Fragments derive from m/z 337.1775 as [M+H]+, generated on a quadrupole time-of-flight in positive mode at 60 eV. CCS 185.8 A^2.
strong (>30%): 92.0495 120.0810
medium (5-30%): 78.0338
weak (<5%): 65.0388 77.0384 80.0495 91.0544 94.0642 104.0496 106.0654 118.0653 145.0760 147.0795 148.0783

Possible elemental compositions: C20H23F3O (+0.4 ppm), C18H20N6O (+1.1 ppm), C15H26F2N2O2S (+5.7 ppm), C20H29ClS (+7.1 ppm); 41 CHNOPSFCl formulas within 10 ppm. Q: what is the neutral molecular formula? C18H20N6O. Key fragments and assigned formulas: 120.0810 C8H10N+, 118.0653 C8H8N+, 104.0496 C7H6N+, 92.0495 C6H6N+, 78.0338 C5H4N+. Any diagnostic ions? 77.0384 = phenyl. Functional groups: amide; benzene ring; pyridine. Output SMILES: Cc1ccc(NC(=O)CCCc2ccccn2)cc1-n1nnnc1C.
